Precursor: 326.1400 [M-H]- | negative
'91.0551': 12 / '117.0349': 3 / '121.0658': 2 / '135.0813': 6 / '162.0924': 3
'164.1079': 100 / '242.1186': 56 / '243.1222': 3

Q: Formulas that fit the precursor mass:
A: C19H21NO4 (+0.7 ppm), C20H22FNS (+4.8 ppm), C17H20F3NO2 (+8.1 ppm); 40 CHNOPSFCl formulas within 10 ppm
Q: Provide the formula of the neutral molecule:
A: C19H21NO4
Q: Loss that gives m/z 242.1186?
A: C4H4O2
Q: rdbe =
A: 10
Q: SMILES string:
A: CC1CCN(C(=O)Cc2ccc(C(=O)O)cc2)C(c2ccco2)C1
Q: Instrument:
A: Bruker timsTOF Pro 2
Q: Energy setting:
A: 40 eV
Q: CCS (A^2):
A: 197.8
